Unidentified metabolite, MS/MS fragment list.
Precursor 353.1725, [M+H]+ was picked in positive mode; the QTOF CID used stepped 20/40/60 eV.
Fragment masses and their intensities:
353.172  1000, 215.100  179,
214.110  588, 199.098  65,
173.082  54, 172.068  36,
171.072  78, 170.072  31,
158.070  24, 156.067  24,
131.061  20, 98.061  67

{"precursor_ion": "C18H21N6O2+", "formula": "C18H20N6O2", "rdbe": "12", "groups": "amide; pyridine; pyrrolidine; pyrazole", "smiles": "CC(=O)N1CCC(c2nc(-c3ccc(-n4nc(C)cc4C)nc3)no2)C1"}
